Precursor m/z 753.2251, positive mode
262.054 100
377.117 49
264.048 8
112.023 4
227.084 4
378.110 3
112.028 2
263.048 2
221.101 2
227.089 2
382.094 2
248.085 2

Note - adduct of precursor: [2M+H]+. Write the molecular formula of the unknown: C18H20N2O5S. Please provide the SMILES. C(=O)(O)C1CCCN1C(=O)c1ccc(OCc2csc(C)n2)c(OC)c1. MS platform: Bruker timsTOF Pro 2. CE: 40 eV. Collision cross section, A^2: 267.7.
